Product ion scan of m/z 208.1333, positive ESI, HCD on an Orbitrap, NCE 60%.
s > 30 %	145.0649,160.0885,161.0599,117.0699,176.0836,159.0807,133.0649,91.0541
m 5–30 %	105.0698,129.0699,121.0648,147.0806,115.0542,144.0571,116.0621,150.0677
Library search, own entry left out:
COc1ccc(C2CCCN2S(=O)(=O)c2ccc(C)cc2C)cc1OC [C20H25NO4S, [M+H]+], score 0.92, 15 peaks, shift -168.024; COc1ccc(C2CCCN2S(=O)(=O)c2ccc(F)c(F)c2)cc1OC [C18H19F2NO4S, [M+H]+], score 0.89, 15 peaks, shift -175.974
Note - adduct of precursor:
[M+H]+
Candidate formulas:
C12H17NO2 (+0.5 ppm), C5H17N7S (-2.9 ppm), C7H18ClN5 (+4.6 ppm)
Identify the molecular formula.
C12H17NO2
Any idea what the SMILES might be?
COc1cc2c(cc1OC)C(C)NCC2
Title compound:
Salsolidine
Literature-reported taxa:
Alhagi maurorum
